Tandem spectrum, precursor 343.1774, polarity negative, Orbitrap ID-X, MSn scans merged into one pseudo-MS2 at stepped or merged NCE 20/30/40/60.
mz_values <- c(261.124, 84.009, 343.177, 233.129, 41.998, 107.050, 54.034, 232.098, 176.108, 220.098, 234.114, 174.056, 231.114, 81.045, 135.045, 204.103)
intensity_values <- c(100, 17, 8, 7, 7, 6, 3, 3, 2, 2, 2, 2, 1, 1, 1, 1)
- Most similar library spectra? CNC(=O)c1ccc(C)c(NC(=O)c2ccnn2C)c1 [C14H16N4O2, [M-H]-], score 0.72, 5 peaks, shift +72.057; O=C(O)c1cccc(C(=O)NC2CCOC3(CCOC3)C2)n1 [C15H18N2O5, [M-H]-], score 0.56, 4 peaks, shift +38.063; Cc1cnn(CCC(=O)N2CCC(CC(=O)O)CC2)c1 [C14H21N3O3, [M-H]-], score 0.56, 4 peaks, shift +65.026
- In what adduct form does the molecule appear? [M-H]-
- Possible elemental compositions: C18H24N4O3 (-0.5 ppm), C13H25ClN8O (+2.0 ppm), C11H30ClN6O2P (-2.8 ppm), C13H24F4N4O2 (+3.3 ppm); 22 CHNOPSFCl formulas within 5 ppm
- Neutral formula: C18H24N4O3
- Key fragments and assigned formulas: 261.124 C14H17N2O3-, 233.129 C13H17N2O2-, 84.009 C3H2NO2-, 54.034 C3H4N-, 41.998 CNO-
- Are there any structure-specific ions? 41.998 = cyanate
- Which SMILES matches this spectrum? Cc1cc(C(=O)NCC(O)c2ccnn2C)ccc1N1CCOCC1
